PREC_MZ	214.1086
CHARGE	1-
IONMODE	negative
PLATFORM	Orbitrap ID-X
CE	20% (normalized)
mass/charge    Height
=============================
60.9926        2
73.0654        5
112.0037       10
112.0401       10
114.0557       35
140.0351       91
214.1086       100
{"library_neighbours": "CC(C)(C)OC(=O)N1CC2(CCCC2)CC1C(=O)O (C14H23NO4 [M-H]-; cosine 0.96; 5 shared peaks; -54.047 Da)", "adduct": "[M-H]-", "neutral_mass": "215.1158", "formula": "C10H17NO4", "precursor_ion": "C10H16NO4-", "fragments": "140.0351 C6H6NO3-, 114.0557 C5H8NO2-, 112.0401 C5H6NO2-", "class": "Carboxylic acids and derivatives / Amino acids, peptides, and analogues", "smiles": "CC(C)(C)OC(=O)N1CCCC1C(=O)O", "name": "N-Boc-D-proline"}
